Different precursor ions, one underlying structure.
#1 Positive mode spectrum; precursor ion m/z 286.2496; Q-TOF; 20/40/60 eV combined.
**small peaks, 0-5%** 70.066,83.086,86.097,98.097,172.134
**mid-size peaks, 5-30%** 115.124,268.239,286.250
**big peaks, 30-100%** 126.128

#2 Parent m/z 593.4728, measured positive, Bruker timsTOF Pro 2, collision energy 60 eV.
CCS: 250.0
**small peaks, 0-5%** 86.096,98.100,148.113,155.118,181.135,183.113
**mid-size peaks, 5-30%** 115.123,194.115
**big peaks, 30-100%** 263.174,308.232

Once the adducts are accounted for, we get 285.2423 from 286.2496 as [M+H]+, 285.2418 from 593.4728 as [2M+Na]+.
FORMULA: C15H31N3O2
FRAGMENTS: from the [M+H]+ precursor, 268.239 C15H30N3O+, 172.134 C9H18NO2+, 126.128 C8H16N+, 115.124 C6H15N2+, 83.086 C6H11+
SMILES: OC(C)(CNC(=O)C(C)N1C(C)CCC1C)CN(C)C
